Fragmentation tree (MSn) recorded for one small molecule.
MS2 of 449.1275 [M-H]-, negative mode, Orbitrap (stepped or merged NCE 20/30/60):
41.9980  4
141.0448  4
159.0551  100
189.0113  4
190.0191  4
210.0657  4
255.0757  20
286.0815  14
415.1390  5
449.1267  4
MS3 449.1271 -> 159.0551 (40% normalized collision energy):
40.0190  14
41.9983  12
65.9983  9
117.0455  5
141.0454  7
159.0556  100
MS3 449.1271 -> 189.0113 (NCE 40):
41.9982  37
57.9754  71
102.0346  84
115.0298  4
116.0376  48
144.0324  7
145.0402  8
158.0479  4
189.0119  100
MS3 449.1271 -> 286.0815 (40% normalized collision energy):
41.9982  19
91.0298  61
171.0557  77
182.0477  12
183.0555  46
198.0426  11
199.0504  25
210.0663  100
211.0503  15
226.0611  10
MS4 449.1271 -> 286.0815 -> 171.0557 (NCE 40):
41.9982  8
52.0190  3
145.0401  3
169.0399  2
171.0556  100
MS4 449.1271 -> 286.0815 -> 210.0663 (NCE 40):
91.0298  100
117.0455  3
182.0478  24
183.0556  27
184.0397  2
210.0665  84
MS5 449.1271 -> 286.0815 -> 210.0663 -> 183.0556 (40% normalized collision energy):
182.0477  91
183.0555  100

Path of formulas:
C23H21N4O4S- -(C14H16N2O3)-> C9H5N2OS-
FORMULA: C23H22N4O4S
SMILES: COC(=O)C(Cc1c[nH]c2ccccc12)NC(=O)CSCc1nc(=O)c2ccccc2[nH]1
